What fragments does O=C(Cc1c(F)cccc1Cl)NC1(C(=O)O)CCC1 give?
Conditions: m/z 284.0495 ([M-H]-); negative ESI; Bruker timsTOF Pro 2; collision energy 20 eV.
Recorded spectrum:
big peaks (> 30 %):
114.0555 [C5H8NO2-]
mid-size peaks (5–30 %):
166.0063 [C8H5ClNO-],284.0494 [C13H12ClFNO3-],264.0430 [C13H11ClNO3-]
small peaks (≤ 5 %):
220.0535 [C12H11ClNO-],168.9858 [C8H3ClFO-],96.0443 [C5H6NO-]
Collision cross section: 165.9
